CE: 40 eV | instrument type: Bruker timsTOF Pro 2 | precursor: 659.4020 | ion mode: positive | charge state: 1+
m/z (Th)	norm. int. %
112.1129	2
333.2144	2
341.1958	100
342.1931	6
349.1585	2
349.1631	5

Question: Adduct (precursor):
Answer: [2M+Na]+
Question: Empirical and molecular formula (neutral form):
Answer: C17H26N4O2
Question: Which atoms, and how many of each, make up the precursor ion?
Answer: C34H52N8NaO4+
Question: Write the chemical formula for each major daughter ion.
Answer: 341.1958 C17H26N4NaO2+
Question: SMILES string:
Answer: CN(C)c1ccc(C2CCCN2C(=O)C2CCC(O)CC2)nn1
